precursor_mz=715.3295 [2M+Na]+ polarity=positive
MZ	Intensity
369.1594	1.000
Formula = C19H23FN2O3
Instrument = Bruker timsTOF Pro 2
Collision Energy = 60 eV
Ccs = 257.1
